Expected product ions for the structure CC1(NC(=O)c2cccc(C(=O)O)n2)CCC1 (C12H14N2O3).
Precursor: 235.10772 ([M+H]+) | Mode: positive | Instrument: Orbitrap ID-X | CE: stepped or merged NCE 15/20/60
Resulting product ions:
{"m_z": [41.03845, 69.06955, 78.03351, 94.02844, 104.01279, 140.03396, 167.04503, 235.10872], "h": [11.8, 29.3, 4.2, 8.9, 8.1, 25.4, 100.0, 3.4], "ann": ["C3H5+", "C5H9+", "C5H4N+", "C5H4NO+", "C6H2NO+", "", "C7H7N2O3+", "C12H15N2O3+"]}
